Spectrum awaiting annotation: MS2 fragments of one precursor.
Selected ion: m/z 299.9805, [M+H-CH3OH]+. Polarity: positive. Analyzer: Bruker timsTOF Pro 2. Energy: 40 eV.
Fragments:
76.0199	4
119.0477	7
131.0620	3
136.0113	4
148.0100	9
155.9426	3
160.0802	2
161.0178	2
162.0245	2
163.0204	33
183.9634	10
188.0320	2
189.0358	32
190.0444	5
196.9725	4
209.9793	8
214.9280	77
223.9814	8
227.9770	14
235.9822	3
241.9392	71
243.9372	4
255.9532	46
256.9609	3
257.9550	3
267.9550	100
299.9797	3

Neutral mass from [M+H-CH3OH]+: 299.9805 + 31.0189 = 330.9994 Da.
Elemental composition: C11H14BrN3O2S, +1.3 ppm, RDBE 6.
Taking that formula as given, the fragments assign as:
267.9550 C9H7BrN3S+, loss of methanol (CH4O)
255.9532 C8H7BrN3S+, loss of C2H4O
241.9392 C7H5BrN3S+, loss of C3H6O
190.0444 C9H8N3S+, loss of CH3BrO
189.0358 C9H7N3S+, loss of CH4BrO
148.0100 C7H4N2S+, loss of C3H7BrNO
Cleaved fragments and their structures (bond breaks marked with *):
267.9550 *C(*)CSc1nc2cc(Br)c(C)nc2[nH]1
255.9532 *CSc1nc2cc(Br)c(C)nc2[nH]1
241.9392 *Sc1nc2cc(Br)c(C)nc2[nH]1
The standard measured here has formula C11H14BrN3O2S and structure COC(CSc1nc2cc(Br)c(C)nc2[nH]1)OC.
